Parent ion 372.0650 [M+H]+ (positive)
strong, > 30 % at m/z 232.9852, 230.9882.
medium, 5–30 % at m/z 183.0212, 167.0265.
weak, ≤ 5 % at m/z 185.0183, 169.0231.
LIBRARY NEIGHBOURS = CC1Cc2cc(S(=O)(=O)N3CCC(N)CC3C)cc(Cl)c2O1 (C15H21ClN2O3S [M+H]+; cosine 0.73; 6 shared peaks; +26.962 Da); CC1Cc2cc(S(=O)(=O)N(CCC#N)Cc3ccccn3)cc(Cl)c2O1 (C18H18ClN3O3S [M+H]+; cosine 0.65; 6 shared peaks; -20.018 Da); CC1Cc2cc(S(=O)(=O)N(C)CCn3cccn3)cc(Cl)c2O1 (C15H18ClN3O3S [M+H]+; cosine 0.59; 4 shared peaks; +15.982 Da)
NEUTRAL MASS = 371.0570
CANDIDATE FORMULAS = C14H17ClF3NO3S (+2.0 ppm), C9H17F3NO9P (-4.3 ppm), C9H17F4N3O4S2 (-5.2 ppm), C10H18N3O8PS (+6.7 ppm); 154 CHNOPSFCl formulas within 10 ppm
FORMULA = C14H17ClF3NO3S
PRECURSOR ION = C14H18ClF3NO3S+
RDBE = 5
SMILES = O=S(=O)(NC(CC)CC(F)(F)F)c1cc(Cl)c2c(c1)CC(C)O2
INSTRUMENT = Bruker timsTOF Pro 2
COLLISION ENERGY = 20 eV
CCS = 175.4
